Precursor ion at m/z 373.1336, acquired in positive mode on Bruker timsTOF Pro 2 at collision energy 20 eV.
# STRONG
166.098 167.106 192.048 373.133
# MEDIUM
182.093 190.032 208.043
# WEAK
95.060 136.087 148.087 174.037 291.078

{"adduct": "[M+H]+", "neutral_mass": "372.1256", "precursor_ion": "C18H21N4O3S+", "fragments": "208.043 C10H10NO2S+; 190.032 C10H8NOS+; 166.098 C8H12N3O+; 148.087 C8H10N3+; 136.087 C7H10N3+; 95.060 C5H7N2+", "formula": "C18H20N4O3S", "rdbe": "11", "groups": "sulfonamide, benzene ring, pyridine, morpholine, pyrazole", "smiles": "Cc1cnc2c(S(=O)(=O)N3CCOC(c4cnn(C)c4)C3)cccc2c1", "name": "3-methyl-8-{[2-(1-methyl-1H-pyrazol-4-yl)morpholin-4-yl]sulfonyl}quinoline"}
